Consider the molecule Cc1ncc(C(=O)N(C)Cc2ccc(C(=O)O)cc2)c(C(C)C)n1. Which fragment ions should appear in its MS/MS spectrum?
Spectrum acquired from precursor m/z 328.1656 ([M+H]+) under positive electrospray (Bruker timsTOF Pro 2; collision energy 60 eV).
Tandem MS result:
>30%: 107.0499 [C7H7O+]
5-30%: 77.0391 [C6H5+],80.0509,81.0572,94.0651,121.0765 [C7H9N2+],133.0779 [C8H9N2+],135.0447 [C8H7O2+],137.0714,145.0773 [C9H9N2+],164.0707 [C9H10NO2+]
<5%: 79.0542 [C6H7+],92.0500,93.0436 [C5H5N2+],163.0872 [C9H11N2O+]
